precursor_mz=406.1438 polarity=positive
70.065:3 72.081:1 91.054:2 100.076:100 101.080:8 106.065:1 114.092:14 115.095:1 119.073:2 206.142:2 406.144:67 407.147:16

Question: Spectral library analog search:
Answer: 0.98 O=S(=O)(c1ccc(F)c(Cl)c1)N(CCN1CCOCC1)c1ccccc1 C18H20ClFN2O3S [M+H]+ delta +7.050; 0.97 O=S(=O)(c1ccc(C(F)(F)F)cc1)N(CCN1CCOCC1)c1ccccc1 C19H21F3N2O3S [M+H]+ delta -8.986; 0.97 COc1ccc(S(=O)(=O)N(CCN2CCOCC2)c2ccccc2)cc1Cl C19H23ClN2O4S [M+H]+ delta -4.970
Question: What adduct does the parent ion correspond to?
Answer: [M+H]+
Question: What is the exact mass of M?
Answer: 405.1358
Question: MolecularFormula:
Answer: C19H23N3O5S
Question: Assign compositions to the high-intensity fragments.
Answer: 114.092 C6H12NO+; 100.076 C5H10NO+; 70.065 C4H8N+
Question: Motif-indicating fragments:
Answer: 100.076 = methylene-morpholinium
Question: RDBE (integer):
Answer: 10
Question: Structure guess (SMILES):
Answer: Cc1ccc(S(=O)(=O)N(CCN2CCOCC2)c2ccccc2)cc1[N+](=O)[O-]
Question: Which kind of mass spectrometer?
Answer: Bruker timsTOF Pro 2
Question: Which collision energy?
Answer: stepped 20/40/60 eV
Question: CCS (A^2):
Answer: 191.8
